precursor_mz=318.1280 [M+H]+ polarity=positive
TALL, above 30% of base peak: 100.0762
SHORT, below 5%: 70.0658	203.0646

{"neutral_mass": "317.1198", "candidate_formulas": "C16H19N3O2S (+2.9 ppm), C8H15F4N7O2 (-5.1 ppm), C18H17F2NO2 (-6.3 ppm), C18H20ClNO2 (+7.8 ppm); 50 CHNOPSFCl formulas within 10 ppm", "formula": "C16H19N3O2S", "fragments": "100.0762 C5H10NO+; 70.0658 C4H8N+", "smiles": "Cc1nc(NC(=O)CN2CCOCC2)sc1-c1ccccc1", "instrument": "Bruker timsTOF Pro 2", "collision_energy": "40 eV", "ccs": "179.5"}
